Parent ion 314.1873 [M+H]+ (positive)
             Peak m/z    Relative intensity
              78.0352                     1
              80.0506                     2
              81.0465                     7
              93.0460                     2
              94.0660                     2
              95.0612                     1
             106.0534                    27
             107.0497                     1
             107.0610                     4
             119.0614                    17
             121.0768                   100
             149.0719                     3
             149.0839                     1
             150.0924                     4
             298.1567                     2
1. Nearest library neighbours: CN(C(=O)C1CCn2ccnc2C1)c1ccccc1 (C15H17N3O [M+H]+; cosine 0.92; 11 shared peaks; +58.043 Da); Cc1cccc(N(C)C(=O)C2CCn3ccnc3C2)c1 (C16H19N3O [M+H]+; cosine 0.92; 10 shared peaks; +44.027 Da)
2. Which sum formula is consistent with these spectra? C18H23N3O2
3. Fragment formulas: 150.0924 C9H12NO+; 121.0768 C7H9N2+; 119.0614 C7H7N2+; 106.0534 C6H6N2+; 81.0465 C4H5N2+
4. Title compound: N-[4-hydroxy-2-methyl-5-(propan-2-yl)phenyl]-5H,6H,7H,8H-imidazo[1,2-a]pyridine-7-carboxamide
5. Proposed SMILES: Cc1cc(O)c(C(C)C)cc1NC(=O)C1CCn2ccnc2C1
6. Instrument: Bruker timsTOF Pro 2
7. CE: 60 eV
8. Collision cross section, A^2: 180.6
